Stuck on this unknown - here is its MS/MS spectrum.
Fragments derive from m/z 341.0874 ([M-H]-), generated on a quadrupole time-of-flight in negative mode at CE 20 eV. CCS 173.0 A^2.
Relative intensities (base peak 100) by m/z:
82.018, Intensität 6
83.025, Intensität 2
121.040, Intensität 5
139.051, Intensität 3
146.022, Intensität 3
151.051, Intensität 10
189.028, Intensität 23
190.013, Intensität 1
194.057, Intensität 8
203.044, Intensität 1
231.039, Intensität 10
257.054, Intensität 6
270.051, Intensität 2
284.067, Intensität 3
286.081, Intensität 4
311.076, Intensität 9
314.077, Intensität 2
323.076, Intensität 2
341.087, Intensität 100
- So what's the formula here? C14H13F3N4O3
- Write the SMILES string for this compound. O=C(NC1COCC1Oc1cn[nH]c1)c1ccc(C(F)(F)F)cn1
